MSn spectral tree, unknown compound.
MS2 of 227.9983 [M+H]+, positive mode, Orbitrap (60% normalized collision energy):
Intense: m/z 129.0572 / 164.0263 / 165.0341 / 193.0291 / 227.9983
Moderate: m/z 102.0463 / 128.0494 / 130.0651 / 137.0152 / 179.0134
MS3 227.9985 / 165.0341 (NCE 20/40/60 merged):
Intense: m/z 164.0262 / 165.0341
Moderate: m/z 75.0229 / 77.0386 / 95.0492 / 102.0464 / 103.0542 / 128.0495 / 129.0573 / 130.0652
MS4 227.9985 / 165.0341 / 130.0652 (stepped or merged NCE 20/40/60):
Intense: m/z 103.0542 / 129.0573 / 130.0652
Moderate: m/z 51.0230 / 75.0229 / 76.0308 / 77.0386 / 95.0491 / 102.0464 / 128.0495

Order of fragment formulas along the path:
C10H8Cl2NO+, minus CClO gives C9H8ClN+, minus Cl gives C9H8N+
Q: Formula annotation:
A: C10H7Cl2NO
Q: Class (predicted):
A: Organoheterocyclic compounds > Quinolines and derivatives > Haloquinolines
Q: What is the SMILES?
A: Cc1ccc2c(Cl)cc(Cl)c(O)c2n1
Q: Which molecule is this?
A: Chlorquinaldol
